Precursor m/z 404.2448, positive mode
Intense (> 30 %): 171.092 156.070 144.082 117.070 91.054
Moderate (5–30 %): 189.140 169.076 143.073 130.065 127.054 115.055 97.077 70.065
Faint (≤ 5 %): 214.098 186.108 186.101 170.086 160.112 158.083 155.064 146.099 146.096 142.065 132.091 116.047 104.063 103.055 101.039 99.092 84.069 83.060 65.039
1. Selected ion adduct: [M+H]+
2. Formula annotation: C24H29N5O
3. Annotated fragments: 171.092 C11H11N2+, 156.070 C10H8N2+, 144.082 C10H10N+, 117.070 C9H9+, 91.054 C7H7+
4. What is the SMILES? CC(NC(=O)CN1CCN(Cc2ccccc2)CC1)c1ccc(-n2ccnc2)cc1
5. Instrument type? Bruker timsTOF Pro 2
6. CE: 60 eV
7. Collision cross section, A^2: 201.2
